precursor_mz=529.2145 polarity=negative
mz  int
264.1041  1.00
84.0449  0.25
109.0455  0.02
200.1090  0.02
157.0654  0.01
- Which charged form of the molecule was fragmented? [2M-H]-
- Chemical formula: C14H16FNO3
- Interpreted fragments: 264.1041 C14H15FNO3-; 84.0449 C4H6NO-
- What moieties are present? carboxylic acid, amide, benzene ring, aryl fluoride
- Which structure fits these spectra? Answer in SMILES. CC(Cc1ccccc1F)NC(=O)C1(C(=O)O)CC1
- What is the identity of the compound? 1-{[1-(2-fluorophenyl)propan-2-yl]carbamoyl}cyclopropane-1-carboxylic acid
- Which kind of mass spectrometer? Bruker timsTOF Pro 2
- Collision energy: 20/40/60 eV combined
- Collision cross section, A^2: 223.7
